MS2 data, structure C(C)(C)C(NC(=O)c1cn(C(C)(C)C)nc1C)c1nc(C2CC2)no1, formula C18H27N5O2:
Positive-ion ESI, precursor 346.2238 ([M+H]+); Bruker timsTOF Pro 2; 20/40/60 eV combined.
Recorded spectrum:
S (over 30%)	109.0406 / 290.1615
M (5 to 30%)	165.1030 / 346.2251
W (up to 5%)	180.1136 / 182.1295
Collision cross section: 197.2
